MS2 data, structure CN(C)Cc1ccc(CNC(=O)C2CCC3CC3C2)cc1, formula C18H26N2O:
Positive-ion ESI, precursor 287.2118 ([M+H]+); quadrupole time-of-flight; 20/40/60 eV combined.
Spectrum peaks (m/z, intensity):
67.0543 12 C5H7+
77.0387 10 C6H5+
79.0544 6 C6H7+
91.0544 24 C7H7+
93.0701 21 C7H9+
95.0857 73 C7H11+
105.0703 5 C8H9+
118.0655 7 C8H8N+
120.0812 46 C8H10N+
146.0609 3 C9H8NO+
242.1549 100 C16H20NO+
287.2124 21 C18H27N2O+
Ion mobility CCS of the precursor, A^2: 182.8
